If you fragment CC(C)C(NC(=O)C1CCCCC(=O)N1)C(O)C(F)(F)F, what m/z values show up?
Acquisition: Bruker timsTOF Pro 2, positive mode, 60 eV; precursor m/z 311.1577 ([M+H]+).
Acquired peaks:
**less abundant, 5-30%** 67.0544 [C5H7+], 77.0201, 77.0399, 82.0661 [C5H8N+], 94.0659, 95.0502, 97.0458
**abundant, 30-100%** 84.0815 [C5H10N+]
Collision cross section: 171.1
